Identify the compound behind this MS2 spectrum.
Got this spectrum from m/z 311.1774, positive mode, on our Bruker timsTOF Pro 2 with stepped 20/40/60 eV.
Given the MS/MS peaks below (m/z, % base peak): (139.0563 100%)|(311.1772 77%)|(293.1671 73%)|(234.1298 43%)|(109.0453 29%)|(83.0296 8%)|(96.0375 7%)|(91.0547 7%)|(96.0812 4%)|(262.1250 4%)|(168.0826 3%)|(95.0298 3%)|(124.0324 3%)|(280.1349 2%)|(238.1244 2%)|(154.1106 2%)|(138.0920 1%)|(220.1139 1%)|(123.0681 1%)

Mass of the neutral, [M+H]+ basis: 311.1774 - 1.0073 = 310.1701 Da
10 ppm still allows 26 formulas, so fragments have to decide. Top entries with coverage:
C9H23FN8OS +0.5 ppm, 34%
C16H23FN2O3 +2.7 ppm, 99%
C11H24ClFN6O +5.5 ppm, 44%
C10H24FN6O2P +6.1 ppm, 85%
Most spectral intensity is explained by C16H23FN2O3; it sits at +2.7 ppm with RDBE 6.
Taking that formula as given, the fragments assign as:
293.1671 C16H22FN2O2+, loss of water (H2O)
234.1298 C14H17FNO+, loss of C2H7NO2
139.0563 C8H8FO+, loss of C8H16N2O2
109.0453 C7H6F+, loss of C9H18N2O3; fluorobenzyl
83.0296 C5H4F+, loss of C11H20N2O3
Parts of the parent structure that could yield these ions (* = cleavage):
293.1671 *C1(CC(=O)NC)CCCN(Cc2cc(F)cc(OC)c2)C1
234.1298 *CC1(*)CCCN(Cc2cc(F)cc(OC)c2)C1
139.0563 *Cc1cc(F)cc(OC)c1
109.0453 *Cc1cc(*)cc(F)c1
The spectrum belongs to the C16H23FN2O3 compound CNC(=O)CC1(O)CCCN(Cc2cc(F)cc(OC)c2)C1.
Closely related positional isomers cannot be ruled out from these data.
